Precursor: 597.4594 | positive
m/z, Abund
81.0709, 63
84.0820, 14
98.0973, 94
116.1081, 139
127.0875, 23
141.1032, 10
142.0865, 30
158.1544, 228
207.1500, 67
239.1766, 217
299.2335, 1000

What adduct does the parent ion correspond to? [2M+H]+
Empirical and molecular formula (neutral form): C16H30N2O3
Give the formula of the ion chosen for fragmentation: C32H61N4O6+
Which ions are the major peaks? 299.2335 C16H31N2O3+, 239.1766 C13H23N2O2+, 158.1544 C9H20NO+
Resolved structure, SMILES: COC1CCC(NC(=O)NC2CCC(OC(C)C)CC2)C1
Which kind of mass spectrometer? Bruker timsTOF Pro 2
Energy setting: stepped 20/40/60 eV
Collision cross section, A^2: 268.4
